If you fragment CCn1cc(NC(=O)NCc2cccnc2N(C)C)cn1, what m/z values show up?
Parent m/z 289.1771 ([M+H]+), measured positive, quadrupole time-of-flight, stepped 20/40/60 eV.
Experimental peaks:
ms2:
  65.0388: 5.5
  92.0497: 48.9
  108.0685: 4.4
  110.0355: 5.7
  123.0921: 64.4
  135.0924: 100.0
  138.0668: 18.1
  178.0981: 7.4
  289.1777: 11.5
